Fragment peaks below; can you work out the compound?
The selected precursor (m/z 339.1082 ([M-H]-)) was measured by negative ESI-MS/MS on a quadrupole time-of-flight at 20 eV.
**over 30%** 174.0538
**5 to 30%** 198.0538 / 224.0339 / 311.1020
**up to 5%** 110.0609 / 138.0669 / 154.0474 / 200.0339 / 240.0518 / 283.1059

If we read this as [M-H]-, the neutral should be 339.1082 + 1.0073 = 340.1155 Da.
76 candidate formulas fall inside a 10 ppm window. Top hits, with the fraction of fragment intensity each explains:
C10H13FN10O3 -0.4 ppm, 100%
C11H25N4O2PS2 -0.5 ppm, 100%
C15H15F3N4O2 +2.3 ppm, 100%
C13H12N10O2 +3.0 ppm, 100%
C13H20N6OS2 +4.3 ppm, 100%
Fragment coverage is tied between C15H15F3N4O2 and C13H12N10O2; the assignment is C15H15F3N4O2 (+2.3 ppm, RDBE 9).
Product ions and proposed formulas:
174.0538 C8H7F3N-, loss of C7H7N3O2
154.0474 C8H6F2N-, loss of C7H8FN3O2
Candidate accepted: Cc1ccc(C(F)(F)F)cc1NC(=O)c1cn(C2CCOC2)nn1, C15H15F3N4O2.
